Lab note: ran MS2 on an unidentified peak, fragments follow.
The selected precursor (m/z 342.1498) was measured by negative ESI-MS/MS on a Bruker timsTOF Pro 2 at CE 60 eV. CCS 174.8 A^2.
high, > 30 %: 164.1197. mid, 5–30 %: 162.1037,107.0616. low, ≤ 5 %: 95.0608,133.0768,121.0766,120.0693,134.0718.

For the [M-H]- case the neutral comes to 342.1498 + 1.0073 = 343.1571 Da.
Mass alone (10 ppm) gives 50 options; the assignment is C15H25N3O4S, error +1.5 ppm, RDBE 5.
Assign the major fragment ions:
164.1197 C9H14N3-, loss of C6H10O4S
162.1037 C9H12N3-, loss of C6H12O4S
133.0768 C8H9N2-, loss of C7H15NO4S
107.0616 C6H7N2-, loss of C9H17NO4S
95.0608 C5H7N2-, loss of C10H17NO4S
Substructure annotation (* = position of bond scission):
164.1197 *c1[nH]c(C2CCCN(*)C2)nc1C
162.1037 *c1[nH]c(C2CCCN(*)C2)nc1C
Candidate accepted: Cc1nc(C2CCCN(S(=O)(=O)CCC(C)C)C2)[nH]c1C(=O)O, C15H25N3O4S.
